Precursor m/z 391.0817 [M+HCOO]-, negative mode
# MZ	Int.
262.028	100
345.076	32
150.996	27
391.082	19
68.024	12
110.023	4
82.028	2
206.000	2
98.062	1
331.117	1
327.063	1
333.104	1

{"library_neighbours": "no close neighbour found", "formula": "C16H15ClN4O3", "smiles": "O=C(c1cc2cc(Cl)ccc2o1)N1CCC(O)(Cn2ccnn2)C1", "instrument": "Bruker timsTOF Pro 2", "collision_energy": "stepped 20/40/60 eV", "ccs": "189.0"}
